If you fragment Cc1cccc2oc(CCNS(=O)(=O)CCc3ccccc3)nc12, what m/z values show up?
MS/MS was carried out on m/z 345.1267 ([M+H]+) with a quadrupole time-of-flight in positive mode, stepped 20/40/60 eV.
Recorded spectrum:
345.1278 100 C18H21N2O3S+
105.0703 87 C8H9+
160.0760 41 C10H10NO+
77.0393 18 C6H5+
79.0550 17 C6H7+
148.0761 16 C9H10NO+
103.0547 13 C8H7+
107.0496 5
